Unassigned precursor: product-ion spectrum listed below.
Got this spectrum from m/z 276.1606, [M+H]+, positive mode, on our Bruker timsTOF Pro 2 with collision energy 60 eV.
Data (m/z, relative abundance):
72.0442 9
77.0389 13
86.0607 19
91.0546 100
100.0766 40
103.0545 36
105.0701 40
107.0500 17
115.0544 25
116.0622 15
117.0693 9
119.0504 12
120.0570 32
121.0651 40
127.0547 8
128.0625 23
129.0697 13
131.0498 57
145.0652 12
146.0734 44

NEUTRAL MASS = 275.1521
PRECURSOR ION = C16H22NO3+
FORMULA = C16H21NO3
RDBE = 7
GROUPS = amide; benzene ring; morpholine
SMILES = O=C(COc1cccc2c1CCCC2)N1CCOCC1
